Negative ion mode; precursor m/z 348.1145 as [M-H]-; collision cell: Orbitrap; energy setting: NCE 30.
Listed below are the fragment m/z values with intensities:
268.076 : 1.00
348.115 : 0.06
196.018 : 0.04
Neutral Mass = 349.1209
Formula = C15H19N5O3S
Precursor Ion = C15H18N5O3S-
Fragments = 268.076 C11H14N3O3S-, 196.018 C7H6N3O2S-
Smiles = CC(C)(O)CNS(=O)(=O)c1ccc(C#N)cc1NCc1ccn[nH]1
